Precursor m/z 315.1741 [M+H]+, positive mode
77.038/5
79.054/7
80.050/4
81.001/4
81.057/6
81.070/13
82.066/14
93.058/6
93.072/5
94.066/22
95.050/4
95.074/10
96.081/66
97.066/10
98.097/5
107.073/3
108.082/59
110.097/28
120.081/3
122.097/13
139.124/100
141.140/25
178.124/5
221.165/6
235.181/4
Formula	C15H26N2O3S
Fragments	139.124 C8H15N2+, 108.082 C7H10N+, 96.081 C6H10N+
Smiles	CN1CC2CN(C(=O)CC3(CS(C)(=O)=O)CC3)CC2(C)C1
Instrument	Bruker timsTOF Pro 2
Collision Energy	60 eV
Ccs	168.7
